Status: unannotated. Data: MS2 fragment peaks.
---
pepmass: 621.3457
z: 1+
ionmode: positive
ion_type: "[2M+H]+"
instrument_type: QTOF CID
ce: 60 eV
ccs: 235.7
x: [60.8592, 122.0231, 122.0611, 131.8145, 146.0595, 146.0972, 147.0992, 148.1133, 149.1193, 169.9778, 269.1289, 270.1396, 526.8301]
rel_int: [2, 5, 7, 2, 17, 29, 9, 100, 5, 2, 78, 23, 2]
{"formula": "C19H22N2O2", "smiles": "Cc1cc2c(cc1C)N(C(=O)c1ncccc1OC(C)C)CC2", "name": "5,6-dimethyl-1-[3-(propan-2-yloxy)pyridine-2-carbonyl]-2,3-dihydro-1H-indole"}
